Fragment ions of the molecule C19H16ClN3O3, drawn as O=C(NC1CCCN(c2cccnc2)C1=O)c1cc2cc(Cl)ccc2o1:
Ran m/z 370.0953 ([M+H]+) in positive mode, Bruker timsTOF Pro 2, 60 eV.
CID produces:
peak 78.0342 / 10 C5H4N+
peak 79.0418 / 11 C5H5N+
peak 96.0447 / 8 C5H6NO+
peak 105.0453 / 16 C6H5N2+
peak 107.0609 / 11 C6H7N2+
peak 119.0612 / 10 C7H7N2+
peak 121.0401 / 14 C6H5N2O+
peak 123.0001 / 45 C7H4Cl+
peak 132.0686 / 10 C8H8N2+
peak 145.0767 / 9 C9H9N2+
peak 147.0924 / 57 C9H11N2+
peak 178.9902 / 100 C9H4ClO2+
CCS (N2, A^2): 195.5
